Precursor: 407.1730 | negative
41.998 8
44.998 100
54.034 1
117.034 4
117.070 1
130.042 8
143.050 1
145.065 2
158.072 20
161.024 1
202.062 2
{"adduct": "[M+HCOO]-", "candidate_formulas": "C21H22N4O2 (+1.4 ppm), C11H23FN10OS (-3.6 ppm), C11H29ClFN6O2P (-3.9 ppm), C15H24F2N4O4 (-4.9 ppm); 34 CHNOPSFCl formulas within 5 ppm", "formula": "C21H22N4O2", "precursor_ion": "C22H23N4O4-", "fragments": "158.072 C9H8N3-; 117.034 C8H5O-; 41.998 CNO-", "smiles": "Cn1cc(C(=O)NCC2(C(O)c3ccccc3)CC2)c(-c2cccnc2)n1", "instrument": "Orbitrap ID-X", "collision_energy": "NCE 60"}
